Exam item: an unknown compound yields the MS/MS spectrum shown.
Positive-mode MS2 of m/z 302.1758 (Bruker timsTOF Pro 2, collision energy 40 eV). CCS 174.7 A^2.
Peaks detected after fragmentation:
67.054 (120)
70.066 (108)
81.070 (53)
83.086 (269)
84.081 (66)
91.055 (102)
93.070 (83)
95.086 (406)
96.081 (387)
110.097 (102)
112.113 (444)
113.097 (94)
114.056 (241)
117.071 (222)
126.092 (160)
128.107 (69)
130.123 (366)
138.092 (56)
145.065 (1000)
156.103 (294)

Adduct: [M+H]+
Formula: C18H23NO3
Smiles: CC(C(=O)N1CCC(C)(CO)CC1)c1cc2ccccc2o1
Name: 2-(1-benzofuran-2-yl)-1-[4-(hydroxymethyl)-4-methylpiperidin-1-yl]propan-1-one
